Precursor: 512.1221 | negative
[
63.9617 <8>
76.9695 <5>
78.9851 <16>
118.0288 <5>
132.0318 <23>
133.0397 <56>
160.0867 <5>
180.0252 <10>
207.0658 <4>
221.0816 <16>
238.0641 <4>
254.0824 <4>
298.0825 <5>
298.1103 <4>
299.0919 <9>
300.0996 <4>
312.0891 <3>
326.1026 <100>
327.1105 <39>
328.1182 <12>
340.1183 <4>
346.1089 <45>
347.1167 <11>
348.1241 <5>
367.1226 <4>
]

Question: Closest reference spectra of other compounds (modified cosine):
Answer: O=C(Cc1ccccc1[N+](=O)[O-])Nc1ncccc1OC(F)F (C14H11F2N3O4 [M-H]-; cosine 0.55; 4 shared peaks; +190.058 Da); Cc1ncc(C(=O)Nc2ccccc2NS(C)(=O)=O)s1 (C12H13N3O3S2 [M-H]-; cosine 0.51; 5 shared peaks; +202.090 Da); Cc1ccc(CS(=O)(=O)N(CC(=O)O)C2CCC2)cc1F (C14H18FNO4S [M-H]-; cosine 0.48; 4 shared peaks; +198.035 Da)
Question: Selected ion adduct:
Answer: [M+HCOO]-
Question: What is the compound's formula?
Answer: C20H20F3N5O3S
Question: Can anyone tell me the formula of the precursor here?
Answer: C21H21F3N5O5S-
Question: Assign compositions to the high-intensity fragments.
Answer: 298.1103 C18H12N5-
Question: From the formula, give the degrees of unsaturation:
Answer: 12
Question: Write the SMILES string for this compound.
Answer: CN(c1cccc(CNc2nc(Nc3ccc(O)cc3)ncc2C(F)(F)F)c1)S(C)(=O)=O
Question: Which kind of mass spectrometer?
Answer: Orbitrap ID-X
Question: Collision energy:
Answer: NCE 60
